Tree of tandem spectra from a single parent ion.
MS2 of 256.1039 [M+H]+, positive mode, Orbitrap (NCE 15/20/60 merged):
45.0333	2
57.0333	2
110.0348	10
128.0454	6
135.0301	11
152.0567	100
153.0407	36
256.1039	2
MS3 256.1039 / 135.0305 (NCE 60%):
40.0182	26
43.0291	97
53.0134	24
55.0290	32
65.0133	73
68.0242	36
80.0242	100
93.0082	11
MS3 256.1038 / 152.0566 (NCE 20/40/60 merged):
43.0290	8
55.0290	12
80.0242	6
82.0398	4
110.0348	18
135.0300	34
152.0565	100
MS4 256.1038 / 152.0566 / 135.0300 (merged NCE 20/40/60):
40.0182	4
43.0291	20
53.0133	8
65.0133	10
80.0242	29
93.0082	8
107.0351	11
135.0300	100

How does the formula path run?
C9H14N5O4+, minus C4H11NO3 gives C5H3N4O+
C9H14N5O4+, minus C4H8O3 gives C5H6N5O+, minus H3N gives C5H3N4O+
Candidate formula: C9H13N5O4. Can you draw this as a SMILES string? Nc1nc(=O)c2ncn(COC(CO)CO)c2[nH]1. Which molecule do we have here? Ganciclovir. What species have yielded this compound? Homo sapiens, Acremonium persicinum.
